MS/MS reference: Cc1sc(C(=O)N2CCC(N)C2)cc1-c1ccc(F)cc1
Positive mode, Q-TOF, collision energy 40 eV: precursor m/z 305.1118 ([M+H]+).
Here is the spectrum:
dominant (above 30% of base peak) at m/z 219.0286.
intermediate (5-30%) at m/z 147.0608.
minor (below 5%) at m/z 191.0332.
Ion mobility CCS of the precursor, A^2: 174.2
